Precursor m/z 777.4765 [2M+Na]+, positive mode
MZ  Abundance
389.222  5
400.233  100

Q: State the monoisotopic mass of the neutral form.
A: 377.2427
Q: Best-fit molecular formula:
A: C19H31N5O3
Q: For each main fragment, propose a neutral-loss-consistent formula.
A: 400.233 C19H31N5NaO3+
Q: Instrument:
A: Bruker timsTOF Pro 2
Q: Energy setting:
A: 20 eV
Q: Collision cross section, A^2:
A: 274.3
